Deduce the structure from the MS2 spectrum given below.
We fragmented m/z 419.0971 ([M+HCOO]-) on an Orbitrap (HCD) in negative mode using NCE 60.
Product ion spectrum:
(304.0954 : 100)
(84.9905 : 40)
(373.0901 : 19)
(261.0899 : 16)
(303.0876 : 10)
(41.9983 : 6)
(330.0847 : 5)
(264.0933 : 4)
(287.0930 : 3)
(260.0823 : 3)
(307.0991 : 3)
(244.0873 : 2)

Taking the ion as [M+HCOO]-, the neutral mass is 419.0971 - 44.9982 = 374.0989 Da.
5 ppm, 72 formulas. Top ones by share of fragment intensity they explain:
C18H13F3N4O2 -0.4 ppm, 100%
C10H17F3N6O4S +1.3 ppm, 100%
C11H13F3N10S -2.3 ppm, 100%
C8H19F4N4O6P +2.8 ppm, 100%
The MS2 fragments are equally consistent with C18H13F3N4O2 and with C11H13F3N10S; C18H13F3N4O2 is the formula (-0.4 ppm, RDBE 13).
Fragments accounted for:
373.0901 C18H12F3N4O2-, loss of formic acid from the adduct (CH2O2)
330.0847 C17H11F3N3O-, loss of C2H3NO3
303.0876 C17H11N4O2-, loss of C2H3F3O2
287.0930 C17H11N4O-, loss of C2H3F3O3
84.9905 CF3O-, loss of C18H14N4O3
41.9983 CNO-, loss of C18H14F3N3O3; cyanate
Compound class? Pyrimidines and pyrimidine derivatives
This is GNF-2 (C18H13F3N4O2): NC(=O)c1cccc(-c2cc(Nc3ccc(OC(F)(F)F)cc3)ncn2)c1
Closely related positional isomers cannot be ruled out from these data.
